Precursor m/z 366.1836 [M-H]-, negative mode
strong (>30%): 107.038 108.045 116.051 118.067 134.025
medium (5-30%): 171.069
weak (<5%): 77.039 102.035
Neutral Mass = 367.1896
Formula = C21H25N3O3
Fragments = 134.025 C7H4NO2-, 108.045 C6H6NO-, 107.038 C6H5NO-
Smiles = N(C(=O)C(c1ccccc1)N1CC(C)(C(N)=O)C1)c1ccccc1OCC
Instrument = Bruker timsTOF Pro 2
Collision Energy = 60 eV
Ccs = 190.3
